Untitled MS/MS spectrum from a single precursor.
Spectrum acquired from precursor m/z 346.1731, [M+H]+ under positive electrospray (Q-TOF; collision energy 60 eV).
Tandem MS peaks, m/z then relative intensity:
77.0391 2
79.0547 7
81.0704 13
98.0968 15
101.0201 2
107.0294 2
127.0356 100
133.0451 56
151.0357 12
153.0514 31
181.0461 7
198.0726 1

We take [M+H]+, so the intact neutral weighs 346.1731 - 1.0073 = 345.1658 Da.
45 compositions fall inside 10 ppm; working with C19H21F2N3O (+1.6 ppm; RDBE 10).
Subformula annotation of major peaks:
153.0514 C9H7F2+, loss of C10H15N3O
133.0451 C9H6F+, loss of C10H16FN3O
127.0356 C7H5F2+, loss of C12H17N3O
98.0968 C6H12N+, loss of C13H10F2N2O
81.0704 C6H9+, loss of C13H13F2N3O
Compound: O=C(NC1CCCCC1n1cccn1)C1CC1c1c(F)cccc1F; Formula: C19H21F2N3O
Mirror-image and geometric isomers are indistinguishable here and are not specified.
